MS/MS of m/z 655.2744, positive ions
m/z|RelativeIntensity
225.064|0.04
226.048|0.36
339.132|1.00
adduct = [2M+Na]+
neutral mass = 316.1423
formula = C17H20N2O4
smiles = CCCC(C)(NC(=O)Cc1coc(-c2ccccc2)n1)C(=O)O
instrument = Bruker timsTOF Pro 2
collision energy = stepped 20/40/60 eV
ccs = 244.4
